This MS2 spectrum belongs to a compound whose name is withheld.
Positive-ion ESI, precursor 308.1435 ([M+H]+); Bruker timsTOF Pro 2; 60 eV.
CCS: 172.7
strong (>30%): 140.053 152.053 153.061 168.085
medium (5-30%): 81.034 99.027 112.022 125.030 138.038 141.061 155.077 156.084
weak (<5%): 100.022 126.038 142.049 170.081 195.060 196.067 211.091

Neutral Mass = 307.1354
Precursor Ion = C15H22N3O2S+
Fragments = 168.085 C9H14NS+; 155.077 C8H13NS+; 153.061 C8H11NS+; 152.053 C8H10NS+; 140.053 C7H10NS+
Formula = C15H21N3O2S
Rdbe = 7
Groups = urea; furan; thiazole
Smiles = CC(C)(C)c1csc(CCNC(=O)NCc2ccco2)n1
